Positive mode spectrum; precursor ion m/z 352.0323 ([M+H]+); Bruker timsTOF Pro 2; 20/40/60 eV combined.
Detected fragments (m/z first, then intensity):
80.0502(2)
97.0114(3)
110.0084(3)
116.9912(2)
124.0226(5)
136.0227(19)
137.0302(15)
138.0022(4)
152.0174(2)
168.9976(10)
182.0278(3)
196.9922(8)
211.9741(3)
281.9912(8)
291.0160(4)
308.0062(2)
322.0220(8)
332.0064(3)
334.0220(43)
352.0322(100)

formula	C15H11ClFN3O2S
groups	benzene ring; thiazole; aryl fluoride; aryl chloride
smiles	Fc1ccc(-c2noc(-c3cnc(C4CCCO4)s3)n2)c(Cl)c1
